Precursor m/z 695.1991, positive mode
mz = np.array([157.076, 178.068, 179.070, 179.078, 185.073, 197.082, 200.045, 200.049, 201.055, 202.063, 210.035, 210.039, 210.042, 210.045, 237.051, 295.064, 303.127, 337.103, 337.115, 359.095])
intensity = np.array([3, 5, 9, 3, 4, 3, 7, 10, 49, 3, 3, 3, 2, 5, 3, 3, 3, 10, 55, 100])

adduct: [2M+Na]+
formula: C15H17FN4O2S
fragments: 359.095 C15H17FN4NaO2S+
smiles: CCCn1c(O)nnc1SC1CCN(c2ccccc2F)C1=O
instrument: Bruker timsTOF Pro 2
collision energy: 60 eV
ccs: 252.0
